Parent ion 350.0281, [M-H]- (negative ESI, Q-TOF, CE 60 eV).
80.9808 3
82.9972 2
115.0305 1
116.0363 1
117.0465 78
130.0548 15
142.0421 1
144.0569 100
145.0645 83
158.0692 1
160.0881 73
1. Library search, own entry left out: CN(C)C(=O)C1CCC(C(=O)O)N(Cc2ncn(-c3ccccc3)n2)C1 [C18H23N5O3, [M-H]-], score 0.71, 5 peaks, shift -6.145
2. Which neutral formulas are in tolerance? C14H10F5NO2S (+0.4 ppm), C14H13N3O4S2 (+1.8 ppm), C14H7F6NO3 (+6.7 ppm); 120 CHNOPSFCl formulas within 10 ppm
3. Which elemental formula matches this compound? C14H13N3O4S2
4. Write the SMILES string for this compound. CN(C)c1ccc(C#N)c(NS(=O)(=O)c2cc(C(=O)O)cs2)c1
